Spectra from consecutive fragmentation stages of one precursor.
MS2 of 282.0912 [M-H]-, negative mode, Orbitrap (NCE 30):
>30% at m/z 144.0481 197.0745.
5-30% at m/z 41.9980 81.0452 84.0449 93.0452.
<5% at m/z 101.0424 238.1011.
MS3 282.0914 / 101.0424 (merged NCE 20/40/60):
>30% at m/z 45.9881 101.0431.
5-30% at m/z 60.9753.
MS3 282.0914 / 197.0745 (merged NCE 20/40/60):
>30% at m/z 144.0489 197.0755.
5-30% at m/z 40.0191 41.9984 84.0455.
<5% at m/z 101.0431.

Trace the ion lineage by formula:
C12H16N3O3S-, minus C7H7N3O3 gives C5H9S-
1. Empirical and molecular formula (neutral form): C12H17N3O3S
2. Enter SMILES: O=C(O)c1cc(CCNC(=O)C2CCSCC2)[nH]n1
